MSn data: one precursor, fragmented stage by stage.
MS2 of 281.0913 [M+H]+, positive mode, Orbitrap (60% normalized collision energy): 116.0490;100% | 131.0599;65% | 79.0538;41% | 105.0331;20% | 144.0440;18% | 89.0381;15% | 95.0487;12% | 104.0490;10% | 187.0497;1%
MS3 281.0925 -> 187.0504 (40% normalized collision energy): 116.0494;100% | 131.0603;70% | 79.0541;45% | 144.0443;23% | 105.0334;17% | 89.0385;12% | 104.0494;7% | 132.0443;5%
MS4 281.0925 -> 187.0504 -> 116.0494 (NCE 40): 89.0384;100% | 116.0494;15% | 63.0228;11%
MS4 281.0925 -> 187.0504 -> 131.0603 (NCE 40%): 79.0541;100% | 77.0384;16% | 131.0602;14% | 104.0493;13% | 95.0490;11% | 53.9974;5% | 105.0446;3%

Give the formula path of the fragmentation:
C16H13N2O3+ -(C6H6O)-> C10H7N2O2+ -(C2HNO2)-> C8H6N+
C16H13N2O3+ -(C6H6O)-> C10H7N2O2+ -(C2O2)-> C8H7N2+
formula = C16H12N2O3
smiles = NC(=O)c1nc(-c2ccccc2)oc1Oc1ccccc1
